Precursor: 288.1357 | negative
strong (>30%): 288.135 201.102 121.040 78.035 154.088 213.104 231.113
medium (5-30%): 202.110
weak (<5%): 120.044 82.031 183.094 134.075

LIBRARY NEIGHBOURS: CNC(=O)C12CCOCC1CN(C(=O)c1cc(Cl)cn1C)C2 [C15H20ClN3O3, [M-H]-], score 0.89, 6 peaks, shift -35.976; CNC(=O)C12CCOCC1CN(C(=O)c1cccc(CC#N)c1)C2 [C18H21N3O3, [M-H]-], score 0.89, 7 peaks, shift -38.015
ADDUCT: [M-H]-
CANDIDATE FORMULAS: C15H19N3O3 (+1.2 ppm), C9H20N7O2P (+4.7 ppm), C10H19F4N3O2 (+5.7 ppm); 19 CHNOPSFCl formulas within 10 ppm
FORMULA: C15H19N3O3
FRAGMENTS: 201.102 C12H13N2O-; 121.040 C6H5N2O-; 78.035 C5H4N-
SMILES: CNC(=O)C12CCOCC1CN(C(=O)c1ccncc1)C2
INSTRUMENT: Bruker timsTOF Pro 2
COLLISION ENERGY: 20/40/60 eV combined
CCS: 170.5
